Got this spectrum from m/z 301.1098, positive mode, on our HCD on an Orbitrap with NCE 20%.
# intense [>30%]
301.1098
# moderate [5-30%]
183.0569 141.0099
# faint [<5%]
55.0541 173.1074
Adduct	[M+H]+
Formula	C17H17ClN2O
Precursor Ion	C17H18ClN2O+
Fragments	183.0569 C10H12ClO+, 141.0099 C7H6ClO+, 55.0541 C4H7+
Smiles	Clc1ccc(OCCCCn2cnc3ccccc32)cc1
